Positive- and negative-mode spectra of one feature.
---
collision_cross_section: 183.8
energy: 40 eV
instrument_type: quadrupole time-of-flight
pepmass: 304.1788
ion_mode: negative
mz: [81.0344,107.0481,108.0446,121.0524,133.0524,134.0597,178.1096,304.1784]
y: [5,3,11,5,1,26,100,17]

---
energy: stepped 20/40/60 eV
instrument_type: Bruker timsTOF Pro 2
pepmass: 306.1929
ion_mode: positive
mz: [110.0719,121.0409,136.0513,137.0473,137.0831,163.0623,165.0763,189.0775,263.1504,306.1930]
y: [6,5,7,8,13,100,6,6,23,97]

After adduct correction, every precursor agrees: 305.1861 from 304.1788 as [M-H]-; 305.1856 from 306.1929 as [M+H]+.
What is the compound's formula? C15H23N5O2. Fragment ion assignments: from the [M-H]- precursor, 178.1096 C8H12N5-; 121.0524 C5H5N4-; 108.0446 C6H6NO-; 81.0344 C5H5O-. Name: 2,5-dimethyl-N-[2-(piperazin-1-yl)pyrimidin-5-yl]oxolane-3-carboxamide. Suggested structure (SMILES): CC1CC(C(=O)Nc2cnc(N3CCNCC3)nc2)C(C)O1.
